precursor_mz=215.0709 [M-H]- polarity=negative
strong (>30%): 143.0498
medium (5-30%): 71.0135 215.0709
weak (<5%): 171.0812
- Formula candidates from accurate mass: C11H14F2S (-1.2 ppm), C13H12O3 (-2.2 ppm), C8H12F4O2 (+3.9 ppm); 7 CHNOPSFCl formulas within 5 ppm
- Which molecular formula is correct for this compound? C13H12O3
- Class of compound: Benzene and substituted derivatives
- Connectivity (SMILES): CC(Oc1ccc2ccccc2c1)C(=O)O
- Which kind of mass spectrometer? Orbitrap ID-X
- Which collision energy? 15% (normalized)
